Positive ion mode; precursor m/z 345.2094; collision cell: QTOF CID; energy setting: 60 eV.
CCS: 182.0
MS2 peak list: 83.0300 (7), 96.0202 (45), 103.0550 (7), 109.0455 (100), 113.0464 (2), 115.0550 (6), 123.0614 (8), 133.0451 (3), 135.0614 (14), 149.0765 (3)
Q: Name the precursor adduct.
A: [M+H]+
Q: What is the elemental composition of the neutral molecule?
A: C19H25FN4O
Q: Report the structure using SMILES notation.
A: CC1(Cc2ccc(F)cc2)CCCN1C(=O)c1ncn(C(C)(C)C)n1
